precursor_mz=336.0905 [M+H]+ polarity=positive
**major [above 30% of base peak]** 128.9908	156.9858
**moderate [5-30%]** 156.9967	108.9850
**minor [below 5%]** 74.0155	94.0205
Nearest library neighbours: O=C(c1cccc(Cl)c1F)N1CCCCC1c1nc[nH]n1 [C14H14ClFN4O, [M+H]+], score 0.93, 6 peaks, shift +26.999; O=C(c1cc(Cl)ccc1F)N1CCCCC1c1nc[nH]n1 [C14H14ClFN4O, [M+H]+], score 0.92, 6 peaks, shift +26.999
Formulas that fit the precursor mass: C16H15ClFN3O2 (-1.4 ppm), C11H18ClN5O3S (+4.0 ppm), C17H10FN5O2 (+4.1 ppm), C10H22ClNO7S (+8.0 ppm); 79 CHNOPSFCl formulas within 10 ppm
What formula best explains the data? C16H15ClFN3O2
Connectivity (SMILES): O=C(c1ccc(Cl)c(F)c1)N1CCC(c2nc(C3CC3)no2)C1
Which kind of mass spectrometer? Bruker timsTOF Pro 2
CE: 60 eV
CCS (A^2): 175.4
